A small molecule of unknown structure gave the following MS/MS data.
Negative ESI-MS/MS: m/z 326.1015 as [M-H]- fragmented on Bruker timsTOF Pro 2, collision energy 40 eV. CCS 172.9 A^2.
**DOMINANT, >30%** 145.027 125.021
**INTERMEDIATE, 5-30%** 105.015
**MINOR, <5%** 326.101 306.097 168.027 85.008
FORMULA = C16H16F3NO3
GROUPS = carboxylic acid; amide; benzene ring; piperidine; aryl fluoride
SMILES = O=C(O)C1CC2CCC1N(C(=O)c1ccc(C(F)F)cc1F)C2
